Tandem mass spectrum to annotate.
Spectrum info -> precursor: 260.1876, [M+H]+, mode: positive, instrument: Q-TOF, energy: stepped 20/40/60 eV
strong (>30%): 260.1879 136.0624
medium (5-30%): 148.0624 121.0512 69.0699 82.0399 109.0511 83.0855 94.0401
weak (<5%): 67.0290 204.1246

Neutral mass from [M+H]+: 260.1876 - 1.0073 = 259.1803 Da.
For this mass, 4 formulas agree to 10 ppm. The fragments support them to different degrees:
C11H22FN5O -2.0 ppm, 20%
C14H21N5 +2.4 ppm, 100%
C13H25NO4 +7.6 ppm, 13%
Selected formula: C14H21N5 (error +2.4 ppm, RDBE 7).
The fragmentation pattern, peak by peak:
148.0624 C6H6N5+, loss of C8H16
136.0624 C5H6N5+, loss of C9H16
121.0512 C5H5N4+, loss of C9H17N
83.0855 C6H11+, loss of C8H11N5
69.0699 C5H9+, loss of C9H13N5
Give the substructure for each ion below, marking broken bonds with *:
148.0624 *CN(*)c1nccn2cnnc12
136.0624 *N(*)c1nccn2cnnc12
121.0512 *c1nccn2cnnc12
83.0855 *C(*)(C)CC(C)C
The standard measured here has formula C14H21N5 and structure CC(C)CC1(C)CCCN1c1nccn2cnnc12.
